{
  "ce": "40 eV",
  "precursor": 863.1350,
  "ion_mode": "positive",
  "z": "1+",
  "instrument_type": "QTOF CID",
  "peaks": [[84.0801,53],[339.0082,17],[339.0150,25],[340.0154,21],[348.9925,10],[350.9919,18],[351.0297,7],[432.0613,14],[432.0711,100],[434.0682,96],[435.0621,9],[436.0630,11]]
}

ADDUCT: [2M+H]+
NEUTRAL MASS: 431.0626
FORMULA: C21H19Cl2N3OS
FRAGMENTS: 84.0801 C5H10N+
SMILES: O=C(c1csc(-c2ccc(Cl)c(Cl)c2)n1)N1CCC(Nc2ccccc2)CC1
